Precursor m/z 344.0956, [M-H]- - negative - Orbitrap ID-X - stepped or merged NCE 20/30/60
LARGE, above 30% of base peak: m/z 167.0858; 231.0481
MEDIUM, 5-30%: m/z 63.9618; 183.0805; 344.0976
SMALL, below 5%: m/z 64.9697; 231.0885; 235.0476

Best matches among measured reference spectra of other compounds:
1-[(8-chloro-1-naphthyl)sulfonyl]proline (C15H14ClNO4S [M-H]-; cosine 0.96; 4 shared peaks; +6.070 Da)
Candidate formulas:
C11H13F6N5O (+1.3 ppm), C18H19NO4S (-1.7 ppm), C10H18ClF2N5O4 (+3.9 ppm), C9H18F2N5O5P (+4.4 ppm), C13H22F3NO2S2 (-4.4 ppm); 39 CHNOPSFCl formulas within 5 ppm
Write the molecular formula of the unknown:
C18H19NO4S
Anyone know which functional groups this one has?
carboxylic acid; sulfonamide; benzene ring; pyrrolidine
Proposed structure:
C(=O)(O)C1CCCN1S(=O)(=O)c1ccc(-c2ccc(C)cc2)cc1
